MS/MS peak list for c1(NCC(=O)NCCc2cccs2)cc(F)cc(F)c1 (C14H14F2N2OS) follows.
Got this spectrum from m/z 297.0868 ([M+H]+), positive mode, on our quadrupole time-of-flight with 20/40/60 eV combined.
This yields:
67.0547 = 2, 77.0390 = 4 "C6H5+", 95.0298 = 7, 111.0270 = 57, 113.0213 = 9 "C6H3F2+", 114.0282 = 18 "C6H4F2+", 115.0357 = 11 "C6H5F2+", 122.0409 = 2, 128.0537 = 14, 142.0472 = 100 "C7H6F2N+", 187.0683 = 5 "C8H9F2N2O+", 297.0874 = 3 "C14H15F2N2OS+"
